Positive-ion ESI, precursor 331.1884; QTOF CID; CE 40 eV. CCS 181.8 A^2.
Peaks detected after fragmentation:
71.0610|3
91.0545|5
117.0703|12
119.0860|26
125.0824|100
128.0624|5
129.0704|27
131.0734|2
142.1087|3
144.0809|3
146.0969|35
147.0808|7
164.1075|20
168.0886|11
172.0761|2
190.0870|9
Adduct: [M+H]+
Formula: C16H22N6O2
Smiles: c1ccc2c(c1)CCN(C(=O)NCc1nnc(N(C)C)[nH]1)C2CO
